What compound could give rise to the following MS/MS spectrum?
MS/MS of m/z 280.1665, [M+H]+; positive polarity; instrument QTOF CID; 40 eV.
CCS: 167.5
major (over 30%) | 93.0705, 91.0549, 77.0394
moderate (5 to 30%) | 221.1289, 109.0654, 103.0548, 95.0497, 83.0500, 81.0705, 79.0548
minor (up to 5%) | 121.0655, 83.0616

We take [M+H]+, so the intact neutral weighs 280.1665 - 1.0073 = 279.1592 Da.
Q: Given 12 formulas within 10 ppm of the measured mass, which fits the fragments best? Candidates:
C11H22FN3O4 -0.8 ppm, 98%
C14H21N3O3 +3.3 ppm, 100%
C12H18FN7 -5.5 ppm, 95%
C8H22N7O2P +7.0 ppm, 40%
C9H19F2N7O -9.6 ppm, 95%
Equal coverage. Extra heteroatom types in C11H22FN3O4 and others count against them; C14H21N3O3 stands (+3.3 ppm, RDBE 6).
Annotated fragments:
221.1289 C12H17N2O2+, loss of C2H5NO
109.0654 C7H9O+, loss of C7H13N3O2
95.0497 C6H7O+, loss of C8H15N3O2
93.0705 C7H9+, loss of C7H13N3O3
91.0549 C7H7+, loss of C7H15N3O3
83.0500 C5H7O+, loss of C9H15N3O2
81.0705 C6H9+, loss of C8H13N3O3
79.0548 C6H7+, loss of C8H15N3O3
77.0394 C6H5+, loss of C8H17N3O3
Fragment-to-structure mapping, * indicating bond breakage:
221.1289 *C(C)(C)c1noc(C2CC23CCOCC3)n1
109.0654 *C1CC12CCOCC2
95.0497 *CC1(*)CCOCC1
83.0500 *C1(*)CCOCC1
Hence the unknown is CC(=O)NC(C)(C)c1noc(C2CC23CCOCC3)n1, corresponding to C14H21N3O3.
